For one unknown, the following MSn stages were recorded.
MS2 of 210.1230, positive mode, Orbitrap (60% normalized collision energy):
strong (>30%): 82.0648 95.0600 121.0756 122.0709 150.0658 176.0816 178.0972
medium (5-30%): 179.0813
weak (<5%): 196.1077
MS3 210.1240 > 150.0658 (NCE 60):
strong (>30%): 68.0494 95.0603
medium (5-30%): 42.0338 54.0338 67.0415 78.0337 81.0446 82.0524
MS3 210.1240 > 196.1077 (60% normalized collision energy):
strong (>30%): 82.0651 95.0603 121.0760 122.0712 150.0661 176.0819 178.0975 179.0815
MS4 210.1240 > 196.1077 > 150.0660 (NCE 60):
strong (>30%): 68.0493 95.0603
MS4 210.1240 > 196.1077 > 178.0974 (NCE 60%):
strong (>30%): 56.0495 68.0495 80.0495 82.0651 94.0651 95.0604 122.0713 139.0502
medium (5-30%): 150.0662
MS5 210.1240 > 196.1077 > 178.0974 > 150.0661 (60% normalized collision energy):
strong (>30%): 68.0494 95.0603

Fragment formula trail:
C10H16N3O2+ -(C3H8O)-> C7H8N3O+
C10H16N3O2+ -(CH2)-> C9H14N3O2+ -(C2H6O)-> C7H8N3O+
C10H16N3O2+ -(CH2)-> C9H14N3O2+ -(H2O)-> C9H12N3O+ -(C2H4)-> C7H8N3O+
- Determine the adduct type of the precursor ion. [M+H]+
- Best-fit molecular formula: C10H15N3O2
- Proposed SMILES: COC(=O)c1cnc(C2CCNCC2)[nH]1
- What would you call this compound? methyl 2-(piperidin-4-yl)-1H-imidazole-4-carboxylate
